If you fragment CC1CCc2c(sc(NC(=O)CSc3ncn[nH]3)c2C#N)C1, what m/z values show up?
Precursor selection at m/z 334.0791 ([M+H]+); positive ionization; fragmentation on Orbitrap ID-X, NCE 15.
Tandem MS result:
114.0119  0.057 C3H4N3S+
142.0067  0.561 C4H4N3OS+
193.0792  0.100 C10H13N2S+
233.0742  0.079 C12H13N2OS+
317.0520  1.000 C14H13N4OS2+
334.0784  0.672 C14H16N5OS2+
